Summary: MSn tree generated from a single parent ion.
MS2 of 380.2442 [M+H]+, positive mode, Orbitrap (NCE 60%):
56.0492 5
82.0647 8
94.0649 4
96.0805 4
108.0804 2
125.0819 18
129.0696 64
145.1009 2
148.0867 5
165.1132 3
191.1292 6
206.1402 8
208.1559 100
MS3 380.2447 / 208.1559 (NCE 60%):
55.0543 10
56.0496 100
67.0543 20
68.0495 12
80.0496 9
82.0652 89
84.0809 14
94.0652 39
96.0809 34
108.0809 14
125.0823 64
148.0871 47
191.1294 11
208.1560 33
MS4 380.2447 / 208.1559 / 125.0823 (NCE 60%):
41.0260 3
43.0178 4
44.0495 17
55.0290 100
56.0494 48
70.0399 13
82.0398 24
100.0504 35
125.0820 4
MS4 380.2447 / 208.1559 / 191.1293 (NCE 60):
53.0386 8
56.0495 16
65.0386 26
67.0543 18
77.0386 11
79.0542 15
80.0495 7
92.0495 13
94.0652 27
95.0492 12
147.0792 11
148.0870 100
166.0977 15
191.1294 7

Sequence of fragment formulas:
C22H30N5O+, minus C12H12O gives C10H18N5+, minus C5H9N gives C5H9N4+
C22H30N5O+, minus C12H12O gives C10H18N5+, minus H3N gives C10H15N4+
{"formula": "C22H29N5O", "smiles": "C1NCCn2c1nnc2C1CCN(C(=O)CC2CCc3ccccc3C2)CC1"}
